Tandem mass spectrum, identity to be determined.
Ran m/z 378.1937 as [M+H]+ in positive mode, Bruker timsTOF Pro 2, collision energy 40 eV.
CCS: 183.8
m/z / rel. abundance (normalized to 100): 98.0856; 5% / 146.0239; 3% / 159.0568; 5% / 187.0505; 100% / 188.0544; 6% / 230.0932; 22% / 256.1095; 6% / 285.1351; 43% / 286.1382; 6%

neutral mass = 377.1852
precursor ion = C21H24N5O2+
fragments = 285.1351 C15H17N4O2+; 256.1095 C14H14N3O2+; 230.0932 C12H12N3O2+; 187.0505 C10H7N2O2+; 159.0568 C9H7N2O+; 98.0856 C5H10N2+
formula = C21H23N5O2
rdbe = 13
groups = amide, tertiary amine, benzene ring, pyridine, piperazine
name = 1-[3-(5-methyl-1,3,4-oxadiazol-2-yl)benzoyl]-4-[2-(pyridin-4-yl)ethyl]piperazine
smiles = Cc1nnc(-c2cccc(C(=O)N3CCN(CCc4ccncc4)CC3)c2)o1
